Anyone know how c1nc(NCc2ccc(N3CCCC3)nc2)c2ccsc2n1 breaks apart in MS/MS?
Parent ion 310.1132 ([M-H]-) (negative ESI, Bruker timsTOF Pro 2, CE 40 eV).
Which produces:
+++ above 30% of base peak: 121.995 135.002 147.093 147.998 310.114
++ 5-30%: 81.975 89.015 107.991 162.014 281.087 283.102 293.086
CCS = 182.0
